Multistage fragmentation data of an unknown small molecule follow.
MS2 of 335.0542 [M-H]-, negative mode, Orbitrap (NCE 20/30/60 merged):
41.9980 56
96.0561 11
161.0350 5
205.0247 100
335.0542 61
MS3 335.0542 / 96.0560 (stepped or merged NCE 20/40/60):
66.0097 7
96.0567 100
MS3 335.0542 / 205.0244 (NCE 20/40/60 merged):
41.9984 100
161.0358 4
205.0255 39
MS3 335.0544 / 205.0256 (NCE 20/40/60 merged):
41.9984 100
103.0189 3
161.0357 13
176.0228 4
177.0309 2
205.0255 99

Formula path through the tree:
C14H12ClN4O4-, minus C5H7ClN2 gives C9H5N2O4-
C14H12ClN4O4-, minus C5H7ClN2 gives C9H5N2O4-
Neutral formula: C14H13ClN4O4. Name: N'-(1,3-benzodioxol-5-ylcarbonyl)-4-chloro-1,3-dimethyl-1H-pyrazole-5-carbohydrazide. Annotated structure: c1(C(=O)NNC(=O)c2ccc3c(c2)OCO3)c(Cl)c(C)nn1C.
